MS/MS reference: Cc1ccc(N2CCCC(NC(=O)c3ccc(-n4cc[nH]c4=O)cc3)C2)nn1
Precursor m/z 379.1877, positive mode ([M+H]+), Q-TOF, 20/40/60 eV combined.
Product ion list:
| m/z | rel. int. | ion |
|---|---|---|
| 187.0512 | 100 | C10H7N2O2+ |
| 379.1888 | 87 | C20H23N6O2+ |
| 176.1191 | 20 | C10H14N3+ |
| 159.0561 | 19 | C9H7N2O+ |
| 116.0502 | 9 | C8H6N+ |
| 131.0612 | 9 | C8H7N2+ |
| 122.0721 | 7 | C6H8N3+ |
| 148.0878 | 6 | C8H10N3+ |
| 117.0577 | 5 | C8H7N+ |
| 104.0502 | 3 | C7H6N+ |
| 132.0451 | 2 | C8H6NO+ |
| 160.0507 | 2 | C8H6N3O+ |
| 134.0721 | 2 | C7H8N3+ |
